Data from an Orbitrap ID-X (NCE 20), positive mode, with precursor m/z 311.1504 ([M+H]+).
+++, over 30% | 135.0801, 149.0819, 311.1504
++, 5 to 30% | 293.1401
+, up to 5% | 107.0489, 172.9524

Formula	C17H18N4O2
Name	2-(4-ETHOXYPHENYL)-N-{2-METHYL-[1,2,4]TRIAZOLO[1,5-A]PYRIDIN-8-YL}ACETAMIDE
Smiles	CCOc1ccc(CC(=O)Nc2cccn3nc(C)nc23)cc1
